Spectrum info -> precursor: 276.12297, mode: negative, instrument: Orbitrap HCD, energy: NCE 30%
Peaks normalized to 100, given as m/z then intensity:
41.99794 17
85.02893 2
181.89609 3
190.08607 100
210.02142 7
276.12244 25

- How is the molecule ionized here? [M-H]-
- Formula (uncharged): C15H19NO4
- What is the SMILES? CC(CNC(=O)c1cccc(C2CCOC2)c1)C(=O)O
